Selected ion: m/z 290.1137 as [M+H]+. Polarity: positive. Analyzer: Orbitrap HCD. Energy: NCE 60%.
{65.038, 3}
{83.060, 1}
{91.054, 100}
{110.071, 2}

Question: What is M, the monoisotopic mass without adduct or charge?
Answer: 289.1063
Question: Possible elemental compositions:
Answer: C14H15N3O4 (+0.6 ppm), C8H21Cl2N5O2 (-2.8 ppm), C11H16FN3O5 (-3.4 ppm), C10H22F2NO2PS (-4.4 ppm); 15 CHNOPSFCl formulas within 5 ppm
Question: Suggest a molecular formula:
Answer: C14H15N3O4
Question: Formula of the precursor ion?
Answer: C14H16N3O4+
Question: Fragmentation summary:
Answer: 91.054 C7H7+
Question: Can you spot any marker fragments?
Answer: 91.054 = benzyl/tropylium
Question: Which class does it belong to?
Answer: Amino acids, peptides, and analogues
Question: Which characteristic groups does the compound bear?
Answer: carboxylic acid; carbamate; benzene ring; imidazole
Question: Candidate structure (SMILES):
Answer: C(Cc1cnc[nH]1)(NC(=O)OCc1ccccc1)C(=O)O
Question: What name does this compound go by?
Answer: Z-His-OH
